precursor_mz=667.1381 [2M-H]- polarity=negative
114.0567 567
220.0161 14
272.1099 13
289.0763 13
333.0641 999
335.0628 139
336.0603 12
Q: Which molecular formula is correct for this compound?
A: C16H15ClN2O4
Q: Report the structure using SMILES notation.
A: O=C(O)C1CCCN1C(=O)Cc1coc(-c2ccc(Cl)cc2)n1
Q: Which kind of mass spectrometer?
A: Bruker timsTOF Pro 2
Q: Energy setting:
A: 20/40/60 eV combined
Q: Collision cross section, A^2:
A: 243.6
